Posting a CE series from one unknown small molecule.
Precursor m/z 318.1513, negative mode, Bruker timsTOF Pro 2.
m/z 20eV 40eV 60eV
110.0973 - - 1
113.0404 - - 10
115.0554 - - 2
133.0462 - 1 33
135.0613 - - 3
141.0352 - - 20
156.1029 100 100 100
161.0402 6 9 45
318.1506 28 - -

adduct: [M-H]-
fragments: 156.1029 C8H14NO2-; 133.0462 C9H6F-
formula: C18H22FNO3
smiles: c1(F)ccc(C=CCC(=O)N2CCCC(CCC(=O)O)C2)cc1
